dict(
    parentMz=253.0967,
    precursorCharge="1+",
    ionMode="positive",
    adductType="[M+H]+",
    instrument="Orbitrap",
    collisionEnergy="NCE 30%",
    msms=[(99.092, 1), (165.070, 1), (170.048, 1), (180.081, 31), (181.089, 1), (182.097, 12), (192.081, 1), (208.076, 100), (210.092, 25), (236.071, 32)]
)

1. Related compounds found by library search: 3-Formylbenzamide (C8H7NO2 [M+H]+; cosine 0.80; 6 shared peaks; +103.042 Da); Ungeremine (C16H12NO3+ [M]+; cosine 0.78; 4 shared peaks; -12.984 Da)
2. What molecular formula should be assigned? C15H12N2O2
3. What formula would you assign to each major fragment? 236.071 C15H10NO2+, 208.076 C14H10NO+, 180.081 C13H10N+
4. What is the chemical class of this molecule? Dibenzazepines
5. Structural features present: ketone, urea, benzene ring
6. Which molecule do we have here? Oxcarbazepine
7. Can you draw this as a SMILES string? NC(=O)N1c2ccccc2CC(=O)c2ccccc21
